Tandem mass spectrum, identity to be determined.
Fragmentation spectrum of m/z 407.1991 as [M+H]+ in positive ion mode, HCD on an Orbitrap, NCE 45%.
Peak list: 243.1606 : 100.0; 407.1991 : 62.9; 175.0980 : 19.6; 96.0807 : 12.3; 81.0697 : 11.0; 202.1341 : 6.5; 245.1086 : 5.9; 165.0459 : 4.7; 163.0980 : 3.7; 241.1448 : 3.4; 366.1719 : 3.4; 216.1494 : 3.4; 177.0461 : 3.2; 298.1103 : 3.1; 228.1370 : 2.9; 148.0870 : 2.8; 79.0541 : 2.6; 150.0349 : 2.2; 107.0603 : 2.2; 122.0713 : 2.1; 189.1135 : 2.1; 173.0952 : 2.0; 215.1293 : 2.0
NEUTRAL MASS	406.1917
PRECURSOR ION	C22H24FN6O+
FRAGMENTS	243.1606 C14H19N4+, 175.0980 C9H11N4+, 96.0807 C6H10N+
FORMULA	C22H23FN6O
SMILES	Cc1cc(N2CCC(Cn3cnc4cc(F)ccc4c3=O)CC2)n2nc(C)cc2n1
